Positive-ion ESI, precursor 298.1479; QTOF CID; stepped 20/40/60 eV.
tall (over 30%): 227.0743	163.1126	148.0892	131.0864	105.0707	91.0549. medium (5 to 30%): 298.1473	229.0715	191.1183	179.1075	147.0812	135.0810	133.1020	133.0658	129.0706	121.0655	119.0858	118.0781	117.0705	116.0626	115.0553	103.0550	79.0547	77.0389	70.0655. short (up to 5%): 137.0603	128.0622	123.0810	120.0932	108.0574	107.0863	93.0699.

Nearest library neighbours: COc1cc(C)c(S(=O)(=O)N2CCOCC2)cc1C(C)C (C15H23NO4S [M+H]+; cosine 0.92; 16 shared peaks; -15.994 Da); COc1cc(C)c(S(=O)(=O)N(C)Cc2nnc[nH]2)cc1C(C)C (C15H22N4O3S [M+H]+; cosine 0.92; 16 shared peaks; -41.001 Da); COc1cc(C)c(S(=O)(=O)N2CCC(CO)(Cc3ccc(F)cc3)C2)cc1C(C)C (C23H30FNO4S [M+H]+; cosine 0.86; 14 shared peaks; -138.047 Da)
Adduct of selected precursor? [M+H]+
What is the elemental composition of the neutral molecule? C15H23NO3S
Fragment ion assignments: 227.0743 C11H15O3S+; 163.1126 C11H15O+; 131.0864 C10H11+; 105.0707 C8H9+; 91.0549 C7H7+
Which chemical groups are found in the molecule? methoxy; sulfonamide; benzene ring; pyrrolidine
Propose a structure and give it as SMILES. COc1cc(C)c(S(=O)(=O)N2CCCC2)cc1C(C)C
